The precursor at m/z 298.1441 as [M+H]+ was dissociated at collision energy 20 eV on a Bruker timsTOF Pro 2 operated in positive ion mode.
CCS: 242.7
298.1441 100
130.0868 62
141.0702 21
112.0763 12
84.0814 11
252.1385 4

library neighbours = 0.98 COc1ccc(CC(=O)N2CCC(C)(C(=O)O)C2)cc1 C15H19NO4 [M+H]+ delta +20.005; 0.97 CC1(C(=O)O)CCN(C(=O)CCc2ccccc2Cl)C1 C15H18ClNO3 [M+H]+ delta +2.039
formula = C18H19NO3
fragments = 141.0702 C11H9+, 130.0868 C6H12NO2+, 112.0763 C6H10NO+
groups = carboxylic acid, amide, benzene ring, pyrrolidine
smiles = CC1(C(=O)O)CCN(C(=O)Cc2cccc3ccccc23)C1
